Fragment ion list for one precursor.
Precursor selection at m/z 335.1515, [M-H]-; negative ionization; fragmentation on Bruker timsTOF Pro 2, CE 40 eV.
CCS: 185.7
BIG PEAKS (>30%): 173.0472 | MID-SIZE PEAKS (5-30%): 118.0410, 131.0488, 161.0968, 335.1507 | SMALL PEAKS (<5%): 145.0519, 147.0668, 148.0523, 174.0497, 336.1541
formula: C19H20N4O2
smiles: c1(C2(C(=O)NCc3nc4cccnc4[nH]3)CCOCC2)ccccc1
